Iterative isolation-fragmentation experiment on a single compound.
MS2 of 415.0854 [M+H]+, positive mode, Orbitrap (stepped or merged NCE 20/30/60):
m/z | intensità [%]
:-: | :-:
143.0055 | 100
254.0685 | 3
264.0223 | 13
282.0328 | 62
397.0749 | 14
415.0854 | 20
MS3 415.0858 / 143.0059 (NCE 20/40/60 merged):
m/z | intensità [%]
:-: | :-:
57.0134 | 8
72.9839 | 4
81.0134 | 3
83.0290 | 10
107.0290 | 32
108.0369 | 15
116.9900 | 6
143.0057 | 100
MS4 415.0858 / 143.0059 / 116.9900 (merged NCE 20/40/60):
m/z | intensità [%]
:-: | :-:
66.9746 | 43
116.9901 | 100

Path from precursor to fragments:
C21H17ClFN2O4+, minus C14H12N2O4 gives C7H5ClF+, minus C2H2 gives C5H3ClF+
{"formula": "C21H16ClFN2O4", "smiles": "O=C(Nc1ccc2c(c1)OCCO2)c1cccn(Cc2c(F)cccc2Cl)c1=O"}
